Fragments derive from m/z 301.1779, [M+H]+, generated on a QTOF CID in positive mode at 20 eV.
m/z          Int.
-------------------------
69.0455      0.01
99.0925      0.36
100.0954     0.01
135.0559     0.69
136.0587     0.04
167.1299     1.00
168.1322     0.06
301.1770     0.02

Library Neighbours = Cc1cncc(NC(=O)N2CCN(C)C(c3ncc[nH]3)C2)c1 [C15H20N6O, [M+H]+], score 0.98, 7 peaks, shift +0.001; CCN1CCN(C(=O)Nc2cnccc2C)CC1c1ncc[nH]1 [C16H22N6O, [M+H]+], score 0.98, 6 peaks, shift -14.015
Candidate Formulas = C15H20N6O (+2.5 ppm), C15H28N2S2 (+4.1 ppm), C9H22F2N6O3 (-5.1 ppm); 22 CHNOPSFCl formulas within 10 ppm
Formula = C15H20N6O
Fragments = 167.1299 C8H15N4+, 135.0559 C7H7N2O+, 99.0925 C5H11N2+
Name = 3-(1H-imidazol-2-yl)-4-methyl-N-(4-methylpyridin-3-yl)piperazine-1-carboxamide
Smiles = C1C(c2ncc[nH]2)N(C)CCN1C(=O)Nc1cnccc1C
